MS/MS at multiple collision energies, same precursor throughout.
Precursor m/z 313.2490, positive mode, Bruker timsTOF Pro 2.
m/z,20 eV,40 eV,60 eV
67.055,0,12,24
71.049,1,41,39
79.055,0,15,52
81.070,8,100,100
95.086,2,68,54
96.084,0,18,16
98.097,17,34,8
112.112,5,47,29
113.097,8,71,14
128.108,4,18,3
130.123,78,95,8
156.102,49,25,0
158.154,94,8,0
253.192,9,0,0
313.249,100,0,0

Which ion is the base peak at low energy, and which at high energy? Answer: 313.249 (C17H33N2O3+) and 81.070 (C6H9+), respectively.
Ion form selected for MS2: [M+H]+
Formula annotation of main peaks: 158.154 C9H20NO+; 156.102 C8H14NO2+; 130.123 C7H16NO+; 128.108 C7H14NO+; 113.097 C7H13O+; 112.112 C7H14N+; 98.097 C6H12N+; 95.086 C7H11+
So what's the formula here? C17H32N2O3
Connectivity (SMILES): CCC1(CO)CCCN1C(=O)NC1CCC(OC(C)C)CC1
